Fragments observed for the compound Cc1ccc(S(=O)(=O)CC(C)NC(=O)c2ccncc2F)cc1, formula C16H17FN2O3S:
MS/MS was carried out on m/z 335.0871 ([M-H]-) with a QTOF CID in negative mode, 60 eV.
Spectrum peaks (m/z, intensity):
mz,intensity,formula
63.963,100,O2S-
78.986,73,CH3O2S-
91.056,66,C7H7-
155.016,14,
107.051,13,
96.025,12,C5H3FN-
107.054,11,
96.028,6,
169.031,5,
Collision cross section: 170.2
